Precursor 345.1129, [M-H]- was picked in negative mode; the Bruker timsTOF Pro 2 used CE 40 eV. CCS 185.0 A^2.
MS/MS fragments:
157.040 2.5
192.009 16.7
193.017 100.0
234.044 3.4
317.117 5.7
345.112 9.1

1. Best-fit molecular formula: C17H19ClN4O2
2. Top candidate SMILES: O=C1CN(Cc2nc3ccc(Cl)cc3c(=O)[nH]2)CC2CCCCN12
